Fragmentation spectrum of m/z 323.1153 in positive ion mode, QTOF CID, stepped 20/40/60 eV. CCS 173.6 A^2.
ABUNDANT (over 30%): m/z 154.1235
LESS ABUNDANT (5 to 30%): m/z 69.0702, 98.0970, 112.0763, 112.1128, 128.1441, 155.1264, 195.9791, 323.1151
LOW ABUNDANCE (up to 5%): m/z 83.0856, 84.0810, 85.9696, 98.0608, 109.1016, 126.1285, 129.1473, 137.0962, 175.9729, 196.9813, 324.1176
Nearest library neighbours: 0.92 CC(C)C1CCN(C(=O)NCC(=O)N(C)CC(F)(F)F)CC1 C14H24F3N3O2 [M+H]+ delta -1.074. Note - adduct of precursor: [M+H]+. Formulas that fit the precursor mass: C12H17F3N4OS (+1.6 ppm), C11H22ClF3N2OS (-4.1 ppm), C12H15ClN8O (+7.1 ppm); 62 CHNOPSFCl formulas within 10 ppm. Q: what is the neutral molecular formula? C12H17F3N4OS. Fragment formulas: 195.9791 C4HF3N3OS+; 154.1235 C9H16NO+; 128.1441 C8H18N+. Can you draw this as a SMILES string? CC(C)C1CCN(C(=O)Nc2nnc(C(F)(F)F)s2)CC1.
